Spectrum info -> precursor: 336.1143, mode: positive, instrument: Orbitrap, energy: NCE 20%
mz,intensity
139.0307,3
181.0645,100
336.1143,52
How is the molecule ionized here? [M+H]+
Possible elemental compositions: C9H12F3N9O2 (+1.2 ppm), C21H18ClNO (-2.0 ppm), C10H20ClF2N3O5 (+3.2 ppm), C8H17ClF3N7O2 (-4.2 ppm); 36 CHNOPSFCl formulas within 5 ppm
What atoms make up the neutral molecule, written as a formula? C21H18ClNO
Annotated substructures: amide, benzene ring, aryl chloride
Top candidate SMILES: O=C(NCCc1cccc(Cl)c1)c1ccc(-c2ccccc2)cc1
